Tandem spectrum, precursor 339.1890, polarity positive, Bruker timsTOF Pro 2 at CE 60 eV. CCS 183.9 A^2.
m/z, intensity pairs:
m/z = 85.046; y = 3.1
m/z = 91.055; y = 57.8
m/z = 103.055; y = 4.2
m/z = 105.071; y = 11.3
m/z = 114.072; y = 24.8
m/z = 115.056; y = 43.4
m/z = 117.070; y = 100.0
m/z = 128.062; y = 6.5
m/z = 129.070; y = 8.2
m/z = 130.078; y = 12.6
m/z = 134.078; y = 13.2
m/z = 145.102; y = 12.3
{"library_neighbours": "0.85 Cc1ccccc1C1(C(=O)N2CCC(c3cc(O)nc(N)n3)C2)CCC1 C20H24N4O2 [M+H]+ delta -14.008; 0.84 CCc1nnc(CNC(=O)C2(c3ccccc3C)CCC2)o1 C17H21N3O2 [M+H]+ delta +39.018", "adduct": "[M+H]+", "formula": "C18H24F2N2O2", "fragments": "134.078 C6H10F2N+, 129.070 C10H9+, 128.062 C10H8+, 117.070 C6H10FO+, 115.056 C6H8FO+, 114.072 C6H9FN+, 105.071 C5H10FO+, 91.055 C4H8FO+", "smiles": "CC(NC(=O)N1CCC(O)(C(F)F)CC1)c1cccc(C2CC2)c1"}
